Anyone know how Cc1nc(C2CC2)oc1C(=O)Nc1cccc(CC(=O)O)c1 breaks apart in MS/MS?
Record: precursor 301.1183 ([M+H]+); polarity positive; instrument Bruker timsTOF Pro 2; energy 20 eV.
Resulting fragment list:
132.044 51 C8H6NO+
160.076 236
187.087 78 C11H11N2O+
188.071 135
199.124 72 C13H15N2+
227.118 53 C14H15N2O+
255.113 575 C15H15N2O2+
301.119 999 C16H17N2O4+
Collision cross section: 162.9
